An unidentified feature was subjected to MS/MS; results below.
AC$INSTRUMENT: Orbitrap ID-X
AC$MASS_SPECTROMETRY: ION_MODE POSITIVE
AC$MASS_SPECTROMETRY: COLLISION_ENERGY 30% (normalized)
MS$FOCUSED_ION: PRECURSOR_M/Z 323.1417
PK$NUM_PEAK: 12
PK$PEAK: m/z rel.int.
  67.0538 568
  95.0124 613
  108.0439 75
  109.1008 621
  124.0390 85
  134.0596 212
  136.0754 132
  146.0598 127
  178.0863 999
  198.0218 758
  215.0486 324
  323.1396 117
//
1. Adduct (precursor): [M+H]+
2. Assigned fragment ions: 215.0486 C8H11N2O3S+, 198.0218 C8H8NO3S+, 134.0596 C8H8NO+, 109.1008 C8H13+, 67.0538 C5H7+
3. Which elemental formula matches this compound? C16H22N2O3S
4. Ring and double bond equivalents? 7
5. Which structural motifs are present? amide; sulfonamide; benzene ring
6. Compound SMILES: CC(=O)Nc1ccc(S(=O)(=O)NCC2CC3CCC2C3)cc1
